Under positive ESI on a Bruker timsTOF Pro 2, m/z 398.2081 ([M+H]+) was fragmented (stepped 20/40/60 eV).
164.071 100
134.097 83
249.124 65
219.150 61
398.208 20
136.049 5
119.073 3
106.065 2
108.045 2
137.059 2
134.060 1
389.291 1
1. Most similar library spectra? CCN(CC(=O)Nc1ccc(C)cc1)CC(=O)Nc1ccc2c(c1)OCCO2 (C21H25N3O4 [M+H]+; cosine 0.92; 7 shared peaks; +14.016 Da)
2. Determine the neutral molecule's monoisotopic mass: 397.2002
3. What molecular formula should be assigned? C22H27N3O4
4. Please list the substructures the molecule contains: amide; tertiary amine; benzene ring
5. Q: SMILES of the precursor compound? CCc1ccc(NC(=O)CN(CC)CC(=O)Nc2ccc3c(c2)OCCO3)cc1
6. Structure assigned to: 2-({[(2,3-dihydro-1,4-benzodioxin-6-yl)carbamoyl]methyl}(ethyl)amino)-N-(4-ethylphenyl)acetamide
